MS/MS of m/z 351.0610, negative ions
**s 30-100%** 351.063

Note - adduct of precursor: [M+Cl]-
Candidate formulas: C13H20N2O3S2 (+0.2 ppm), C9H16F3N4O3P (+1.2 ppm), C13H12N6O4 (-1.3 ppm); 30 CHNOPSFCl formulas within 5 ppm
Give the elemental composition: C13H20N2O3S2
Instrument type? Orbitrap ID-X
Energy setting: NCE 15%
